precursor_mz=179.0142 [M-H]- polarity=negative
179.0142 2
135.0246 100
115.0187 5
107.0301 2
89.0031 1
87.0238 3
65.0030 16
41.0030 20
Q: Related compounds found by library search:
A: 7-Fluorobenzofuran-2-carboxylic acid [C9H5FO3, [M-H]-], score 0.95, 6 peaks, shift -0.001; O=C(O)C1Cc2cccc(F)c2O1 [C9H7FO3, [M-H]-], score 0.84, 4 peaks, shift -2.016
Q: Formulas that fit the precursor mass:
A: C4H6ClFN4O (+0.3 ppm), C12H4O2 (+1.9 ppm), C6H10Cl2N2 (-3.5 ppm), C9H5FO3 (-4.4 ppm); 6 CHNOPSFCl formulas within 5 ppm
Q: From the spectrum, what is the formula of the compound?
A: C9H5FO3
Q: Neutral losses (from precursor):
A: CO2 (carbon dioxide) to 135.0246
Q: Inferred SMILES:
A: O=C(O)c1coc2cc(F)ccc12
Q: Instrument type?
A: Orbitrap ID-X, MSn scans merged into one pseudo-MS2
Q: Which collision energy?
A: merged NCE 15/20/40/60
